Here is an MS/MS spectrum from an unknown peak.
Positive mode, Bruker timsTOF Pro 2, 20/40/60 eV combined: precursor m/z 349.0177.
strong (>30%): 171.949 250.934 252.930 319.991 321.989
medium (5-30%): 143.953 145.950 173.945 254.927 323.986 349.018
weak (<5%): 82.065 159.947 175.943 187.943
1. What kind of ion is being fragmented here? [M+H]+
2. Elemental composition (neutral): C13H14Cl2N2O3S
3. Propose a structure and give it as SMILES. CS(=O)(=O)c1cc(C(=O)NC2C3CNCC32)c(Cl)cc1Cl
